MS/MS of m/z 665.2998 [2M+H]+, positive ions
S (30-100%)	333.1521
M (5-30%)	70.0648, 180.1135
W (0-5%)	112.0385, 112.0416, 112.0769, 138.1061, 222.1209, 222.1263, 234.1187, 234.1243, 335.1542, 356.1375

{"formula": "C14H19F3N4O2", "fragments": "180.1135 C9H14N3O+; 70.0648 C4H8N+", "groups": "amide, secondary amine, pyrrolidine, trifluoromethyl", "smiles": "FC(F)(F)CNCCC(=O)N1CCCC1c1noc(C2CC2)n1", "instrument": "Bruker timsTOF Pro 2", "collision_energy": "stepped 20/40/60 eV", "ccs": "242.2"}
